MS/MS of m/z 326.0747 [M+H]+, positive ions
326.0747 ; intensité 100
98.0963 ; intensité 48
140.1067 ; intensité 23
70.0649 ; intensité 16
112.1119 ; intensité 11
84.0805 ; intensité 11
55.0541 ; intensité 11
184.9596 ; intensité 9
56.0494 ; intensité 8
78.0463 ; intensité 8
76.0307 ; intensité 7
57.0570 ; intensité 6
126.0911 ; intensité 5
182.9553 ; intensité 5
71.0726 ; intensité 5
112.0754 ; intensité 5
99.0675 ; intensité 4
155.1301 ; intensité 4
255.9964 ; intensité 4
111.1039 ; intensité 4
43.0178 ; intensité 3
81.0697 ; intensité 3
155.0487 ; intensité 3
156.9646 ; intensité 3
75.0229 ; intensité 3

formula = C15H20BrNO2
diagnostic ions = 84.0805 = tetrahydropyridinium (piperidine type)
smiles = CC1CCCC(C)N1C(=O)COc1ccc(Br)cc1
instrument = Orbitrap ID-X, MSn scans merged into one pseudo-MS2
collision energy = stepped or merged NCE 20/40/45/60
